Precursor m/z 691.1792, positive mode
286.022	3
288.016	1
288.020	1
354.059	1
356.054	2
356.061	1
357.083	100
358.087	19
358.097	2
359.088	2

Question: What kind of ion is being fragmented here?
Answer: [2M+Na]+
Question: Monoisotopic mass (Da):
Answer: 334.0941
Question: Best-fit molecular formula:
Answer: C14H14F4N2O3
Question: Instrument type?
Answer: Bruker timsTOF Pro 2
Question: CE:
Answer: 40 eV
Question: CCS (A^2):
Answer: 236.5
